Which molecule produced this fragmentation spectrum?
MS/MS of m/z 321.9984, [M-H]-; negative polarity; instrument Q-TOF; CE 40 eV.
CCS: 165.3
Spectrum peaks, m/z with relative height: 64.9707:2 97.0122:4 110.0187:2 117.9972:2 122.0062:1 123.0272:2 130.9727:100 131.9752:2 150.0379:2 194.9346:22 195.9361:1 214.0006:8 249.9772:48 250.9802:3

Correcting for [M-H]-, the parent compound comes out at 321.9984 + 1.0073 = 323.0057 Da.
84 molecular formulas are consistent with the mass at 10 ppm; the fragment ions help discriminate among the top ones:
C11H14ClNO4S2 +1.2 ppm, 98%
C10H14NO5PS2 +1.8 ppm, 100%
C9H10FN3O5S2 +3.4 ppm, 100%
Equally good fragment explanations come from C11H14ClNO4S2 and C10H14NO5PS2. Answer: C11H14ClNO4S2, with +1.2 ppm error and RDBE 5.
MS2 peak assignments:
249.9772 C8H9ClNO2S2-, loss of C3H4O2
214.0006 C8H8NO2S2-, loss of C3H5ClO2
194.9346 C5H4ClO2S2-, loss of C6H9NO2
130.9727 C5H4ClS-, loss of C6H9NO4S
97.0122 C5H5S-, loss of C6H8ClNO4S
Which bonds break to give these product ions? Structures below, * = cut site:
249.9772 *N(C1CC1)S(=O)(=O)c1cc(C)c(Cl)s1
214.0006 *c1sc(S(=O)(=O)N(*)C2CC2)cc1C
194.9346 *S(=O)(=O)c1cc(C)c(Cl)s1
130.9727 *c1cc(C)c(Cl)s1
The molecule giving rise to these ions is C(CN(C1CC1)S(=O)(=O)c1cc(C)c(Cl)s1)C(=O)O (C11H14ClNO4S2).
